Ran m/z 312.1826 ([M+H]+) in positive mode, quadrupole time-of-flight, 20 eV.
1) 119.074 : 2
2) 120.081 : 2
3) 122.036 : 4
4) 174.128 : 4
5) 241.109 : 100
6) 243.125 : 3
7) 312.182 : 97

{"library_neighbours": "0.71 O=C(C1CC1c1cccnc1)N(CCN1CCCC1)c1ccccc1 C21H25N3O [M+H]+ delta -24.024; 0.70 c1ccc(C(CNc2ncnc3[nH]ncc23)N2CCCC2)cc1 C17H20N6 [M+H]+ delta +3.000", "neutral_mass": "311.1746", "formula": "C17H21N5O", "precursor_ion": "C17H22N5O+", "fragments": "241.109 C13H13N4O+; 174.128 C12H16N+; 122.036 C5H4N3O+", "neutral_losses": "C4H9N (pyrrolidine) to 241.109", "smiles": "Nc1ncncc1C(=O)NCc1ccc(CN2CCCC2)cc1"}
